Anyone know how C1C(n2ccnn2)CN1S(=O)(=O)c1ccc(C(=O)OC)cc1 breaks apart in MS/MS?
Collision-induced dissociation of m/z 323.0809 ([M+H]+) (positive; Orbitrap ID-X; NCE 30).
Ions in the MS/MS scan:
69.0447: 2; 95.0604: 4 (C5H7N2+); 96.0682: 3; 103.0180: 3 (C7H3O+);
135.0443: 12 (C8H7O2+); 153.0547: 46; 163.0503: 99; 183.0113: 3 (C8H7O3S+);
199.0061: 100 (C8H7O4S+); 254.0482: 13 (C11H12NO4S+); 309.0655: 4 (C12H13N4O4S+)
